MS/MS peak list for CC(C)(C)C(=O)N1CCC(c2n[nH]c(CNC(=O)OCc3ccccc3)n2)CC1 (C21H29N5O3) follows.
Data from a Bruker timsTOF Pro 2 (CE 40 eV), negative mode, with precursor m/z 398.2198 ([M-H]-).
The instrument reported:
strong (>30%): 219.152 290.163 [C14H20N5O2-]
medium (5-30%): 134.073 [C7H8N3-] 247.153 290.149
